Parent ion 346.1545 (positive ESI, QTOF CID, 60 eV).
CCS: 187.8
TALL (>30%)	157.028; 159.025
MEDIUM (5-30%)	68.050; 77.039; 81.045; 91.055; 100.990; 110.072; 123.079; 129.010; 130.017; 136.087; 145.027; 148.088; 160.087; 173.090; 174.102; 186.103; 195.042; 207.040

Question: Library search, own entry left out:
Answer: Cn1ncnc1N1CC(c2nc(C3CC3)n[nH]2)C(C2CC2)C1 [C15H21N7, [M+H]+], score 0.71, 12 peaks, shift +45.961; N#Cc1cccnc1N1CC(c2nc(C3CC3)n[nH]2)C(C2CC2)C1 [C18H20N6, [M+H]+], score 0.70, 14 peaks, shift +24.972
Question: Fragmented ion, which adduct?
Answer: [M+H]+
Question: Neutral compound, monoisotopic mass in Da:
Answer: 345.1469
Question: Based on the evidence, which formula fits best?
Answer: C16H20ClN7
Question: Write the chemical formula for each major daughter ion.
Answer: 186.103 C11H12N3+, 160.087 C9H10N3+, 157.028 C5H6ClN4+
Question: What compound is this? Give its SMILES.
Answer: n1cnc(N)c(Cl)c1N1CC(c2nc(C3CC3)n[nH]2)C(C2CC2)C1
